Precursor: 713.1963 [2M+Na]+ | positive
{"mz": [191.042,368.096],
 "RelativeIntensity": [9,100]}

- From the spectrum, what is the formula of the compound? C13H14F3N5O3
- Instrument: Bruker timsTOF Pro 2
- Collision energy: 40 eV
- Collision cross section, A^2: 249.5
